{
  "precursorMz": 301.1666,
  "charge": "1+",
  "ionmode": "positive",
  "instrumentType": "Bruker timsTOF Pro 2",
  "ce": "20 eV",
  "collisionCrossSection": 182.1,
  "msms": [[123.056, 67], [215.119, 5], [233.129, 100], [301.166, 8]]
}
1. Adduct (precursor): [M+H]+
2. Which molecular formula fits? C16H20N4O2
3. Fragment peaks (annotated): 233.129 C13H17N2O2+; 215.119 C13H15N2O+; 123.056 C6H7N2O+
4. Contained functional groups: amide; benzene ring; pyrazole
5. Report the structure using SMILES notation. CC(C)C(=O)Nc1ccc(NC(=O)CCn2cccn2)cc1
